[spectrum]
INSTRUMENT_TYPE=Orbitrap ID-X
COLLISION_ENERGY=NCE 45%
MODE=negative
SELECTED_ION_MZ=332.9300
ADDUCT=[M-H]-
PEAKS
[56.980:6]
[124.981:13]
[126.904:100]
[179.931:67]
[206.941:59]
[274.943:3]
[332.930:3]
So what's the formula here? C8H7IN4OS. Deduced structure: Cn1ncc(I)c1C(=O)Nc1nccs1.
